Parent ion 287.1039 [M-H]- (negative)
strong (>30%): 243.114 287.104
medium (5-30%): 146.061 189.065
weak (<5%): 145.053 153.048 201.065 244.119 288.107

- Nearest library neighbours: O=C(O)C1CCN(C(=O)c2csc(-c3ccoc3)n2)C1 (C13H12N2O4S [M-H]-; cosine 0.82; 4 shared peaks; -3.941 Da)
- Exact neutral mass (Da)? 288.1110
- MolecularFormula: C15H16N2O4
- Looking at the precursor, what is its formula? C15H15N2O4-
- In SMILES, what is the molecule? O=C1CCc2cc(C(=O)N3CCC(C(=O)O)C3)ccc2N1
- State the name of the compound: 1-(2-oxo-1,2,3,4-tetrahydroquinoline-6-carbonyl)pyrrolidine-3-carboxylic acid
- Instrument: Bruker timsTOF Pro 2
- Which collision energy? 20/40/60 eV combined
- Collision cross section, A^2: 180.1
